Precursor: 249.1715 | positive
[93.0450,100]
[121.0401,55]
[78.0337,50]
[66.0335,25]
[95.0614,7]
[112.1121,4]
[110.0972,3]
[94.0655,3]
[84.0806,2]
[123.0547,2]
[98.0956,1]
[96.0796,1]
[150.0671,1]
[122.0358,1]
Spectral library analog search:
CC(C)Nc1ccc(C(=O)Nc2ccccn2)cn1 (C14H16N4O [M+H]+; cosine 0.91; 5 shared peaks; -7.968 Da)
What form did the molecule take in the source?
[M+H]+
MolecularFormula:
C13H20N4O
What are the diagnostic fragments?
84.0806 = tetrahydropyridinium (piperidine type)
Resolved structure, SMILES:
CN1CCCC(CNC(=O)c2cnccc2N)C1
MS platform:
Bruker timsTOF Pro 2
Energy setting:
60 eV
CCS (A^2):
158.2
